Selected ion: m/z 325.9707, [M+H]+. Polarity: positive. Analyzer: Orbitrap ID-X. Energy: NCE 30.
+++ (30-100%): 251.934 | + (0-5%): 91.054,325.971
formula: C9H12INO2S
smiles: CCOC(=O)C(C)(C)c1csc(I)n1
